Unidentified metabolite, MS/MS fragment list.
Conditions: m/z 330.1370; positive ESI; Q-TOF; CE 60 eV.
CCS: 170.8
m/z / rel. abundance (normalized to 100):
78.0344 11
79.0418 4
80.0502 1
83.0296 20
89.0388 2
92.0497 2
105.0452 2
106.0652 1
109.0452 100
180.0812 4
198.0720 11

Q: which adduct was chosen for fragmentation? [M+H]+
What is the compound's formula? C16H16FN5O2
Proposed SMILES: OC(COCc1ccccc1F)Cn1nnnc1-c1ccccn1
Library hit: 1-[(2-fluorophenyl)methoxy]-3-[5-(pyridin-2-yl)-1H-1,2,3,4-tetrazol-1-yl]propan-2-ol
